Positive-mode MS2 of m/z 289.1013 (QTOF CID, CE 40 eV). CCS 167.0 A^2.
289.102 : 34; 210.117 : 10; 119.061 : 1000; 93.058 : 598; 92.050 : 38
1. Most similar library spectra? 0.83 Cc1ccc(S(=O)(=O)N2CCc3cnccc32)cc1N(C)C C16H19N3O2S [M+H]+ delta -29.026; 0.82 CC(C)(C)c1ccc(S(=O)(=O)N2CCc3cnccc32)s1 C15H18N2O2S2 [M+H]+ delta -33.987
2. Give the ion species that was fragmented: [M+H]+
3. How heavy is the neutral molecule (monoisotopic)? 288.0932
4. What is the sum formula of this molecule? C15H16N2O2S
5. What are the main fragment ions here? 119.061 C7H7N2+; 93.058 C6H7N+; 92.050 C6H6N+
6. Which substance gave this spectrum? 1-(4-ethylbenzenesulfonyl)-1H,2H,3H-pyrrolo[3,2-c]pyridine
7. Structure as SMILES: CCc1ccc(S(=O)(=O)N2CCc3cnccc32)cc1
